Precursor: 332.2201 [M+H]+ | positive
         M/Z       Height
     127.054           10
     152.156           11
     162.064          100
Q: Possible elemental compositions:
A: C16H25N7O (+2.3 ppm), C15H29N3O5 (+6.3 ppm), C13H29N7OS (-7.9 ppm); 16 CHNOPSFCl formulas within 10 ppm
Q: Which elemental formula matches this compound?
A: C16H25N7O
Q: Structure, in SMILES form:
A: CCN1CCOC(CNc2nnc(C)c(C)n2)C1c1ccnn1C
Q: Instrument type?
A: Bruker timsTOF Pro 2
Q: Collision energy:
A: 40 eV
Q: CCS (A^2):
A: 258.7
